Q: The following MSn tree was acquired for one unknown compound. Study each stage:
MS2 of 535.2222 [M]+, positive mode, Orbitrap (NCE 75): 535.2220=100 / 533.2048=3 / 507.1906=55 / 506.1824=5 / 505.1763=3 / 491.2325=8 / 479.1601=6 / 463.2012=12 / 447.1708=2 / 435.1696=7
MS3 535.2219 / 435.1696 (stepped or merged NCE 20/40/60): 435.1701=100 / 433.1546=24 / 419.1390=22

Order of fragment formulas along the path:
C33H31N2O5+, minus C5H8O2 gives C28H23N2O3+
What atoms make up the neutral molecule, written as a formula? C33H31N2O5+. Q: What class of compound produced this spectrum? 1-benzopyrans. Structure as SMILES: O=C(O)c1ccc(C2=c3cc4c5c(c3Oc3c2cc2c6c3CCCN6CCC2)CCC[N+]=5CCC4)c(C(=O)O)c1.
